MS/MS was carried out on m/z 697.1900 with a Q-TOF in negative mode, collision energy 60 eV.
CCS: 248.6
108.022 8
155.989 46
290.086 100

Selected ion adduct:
[2M-H]-
Mass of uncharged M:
349.0984
What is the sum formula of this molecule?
C17H19NO5S
Give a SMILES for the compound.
Cc1ccc(C)c(N(C)S(=O)(=O)c2ccc(OCC(=O)O)cc2)c1
